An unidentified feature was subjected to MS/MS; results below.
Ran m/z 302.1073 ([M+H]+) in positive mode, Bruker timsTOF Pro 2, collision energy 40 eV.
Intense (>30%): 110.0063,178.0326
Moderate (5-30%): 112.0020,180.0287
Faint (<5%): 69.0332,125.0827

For [M+H]+ the neutral molecule weighs 302.1073 - 1.0073 = 301.1000.
formula_candidates=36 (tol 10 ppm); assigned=C14H15N5OS; error=+1.0 ppm; rdbe=10
MS2 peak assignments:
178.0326 C9H8NOS+, loss of C5H8N4
125.0827 C5H9N4+, loss of C9H7NOS
Fragment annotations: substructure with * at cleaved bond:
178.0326 *Cc1nc(-c2ccsc2)oc1C
125.0827 *N1CCn2ncnc2C1
The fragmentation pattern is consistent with Cc1oc(-c2ccsc2)nc1CN1CCn2ncnc2C1, formula C14H15N5OS.
